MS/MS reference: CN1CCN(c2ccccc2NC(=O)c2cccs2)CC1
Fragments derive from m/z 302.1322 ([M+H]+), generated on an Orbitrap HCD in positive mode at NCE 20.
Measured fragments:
-----
62.018 = 3
110.990 = 10
187.110 = 5
190.134 = 2
302.132 = 100
-----
